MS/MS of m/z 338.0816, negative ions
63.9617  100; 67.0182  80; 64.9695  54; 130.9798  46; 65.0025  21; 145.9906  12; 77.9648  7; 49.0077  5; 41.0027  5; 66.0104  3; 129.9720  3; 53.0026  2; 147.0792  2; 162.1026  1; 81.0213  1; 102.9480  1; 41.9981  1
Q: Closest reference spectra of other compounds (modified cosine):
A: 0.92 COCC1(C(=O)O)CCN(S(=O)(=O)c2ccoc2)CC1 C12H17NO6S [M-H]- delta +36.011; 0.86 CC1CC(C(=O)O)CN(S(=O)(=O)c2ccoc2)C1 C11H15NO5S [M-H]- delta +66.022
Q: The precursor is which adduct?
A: [M-H]-
Q: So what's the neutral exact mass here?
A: 339.0889
Q: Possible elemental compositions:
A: C14H17N3O5S (0.0 ppm), C11H15F2N3O7 (+3.2 ppm), C15H18FN3OS2 (+4.0 ppm), C16H19Cl2N3O (-4.8 ppm); 45 CHNOPSFCl formulas within 5 ppm
Q: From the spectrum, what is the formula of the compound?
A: C14H17N3O5S
Q: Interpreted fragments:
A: 49.0077 C4H-
Q: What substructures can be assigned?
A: carboxylic acid; sulfonamide; piperidine; furan; pyrazole
Q: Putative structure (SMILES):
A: Cn1cc(C(=O)O)c(C2CCCN(S(=O)(=O)c3ccoc3)C2)n1
Q: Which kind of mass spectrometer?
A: Orbitrap ID-X
Q: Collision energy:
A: NCE 60
